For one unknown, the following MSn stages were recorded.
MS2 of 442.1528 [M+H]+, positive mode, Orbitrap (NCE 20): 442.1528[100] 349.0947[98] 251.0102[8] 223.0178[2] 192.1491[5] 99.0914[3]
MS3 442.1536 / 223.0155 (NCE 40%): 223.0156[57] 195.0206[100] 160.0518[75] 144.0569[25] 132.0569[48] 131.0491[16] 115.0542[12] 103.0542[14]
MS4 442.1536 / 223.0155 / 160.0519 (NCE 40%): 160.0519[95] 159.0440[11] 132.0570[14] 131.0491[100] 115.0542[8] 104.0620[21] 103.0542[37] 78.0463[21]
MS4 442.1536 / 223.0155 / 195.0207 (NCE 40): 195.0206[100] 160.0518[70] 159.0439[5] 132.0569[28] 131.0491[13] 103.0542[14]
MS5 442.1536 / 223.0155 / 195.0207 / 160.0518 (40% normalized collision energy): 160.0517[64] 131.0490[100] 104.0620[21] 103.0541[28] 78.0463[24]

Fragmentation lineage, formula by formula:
C23H25ClN3O4+, minus C12H17N3O gives C11H8ClO3+, minus CClO gives C10H8O2+
C23H25ClN3O4+, minus C12H17N3O gives C11H8ClO3+, minus CO gives C10H8ClO2+, minus Cl gives C10H8O2+
Top-ranked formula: C23H24ClN3O4
Suggested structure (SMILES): Cc1c(CC(=O)N2CCN(CCc3ccccn3)CC2)c(=O)oc2cc(O)c(Cl)cc12
